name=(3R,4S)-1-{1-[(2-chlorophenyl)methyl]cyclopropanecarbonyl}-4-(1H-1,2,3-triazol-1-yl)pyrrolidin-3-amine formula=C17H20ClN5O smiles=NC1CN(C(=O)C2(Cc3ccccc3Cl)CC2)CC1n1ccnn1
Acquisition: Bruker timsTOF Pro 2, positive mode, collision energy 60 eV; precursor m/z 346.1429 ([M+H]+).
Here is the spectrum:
{137.016, 0.08} <C8H6Cl+>
{130.078, 0.76} <C10H10+>
{129.070, 0.84} <C10H9+>
{128.062, 0.40} <C10H8+>
{127.055, 0.14} <C10H7+>
{125.016, 1.00} <C7H6Cl+>
{115.055, 0.44} <C9H7+>
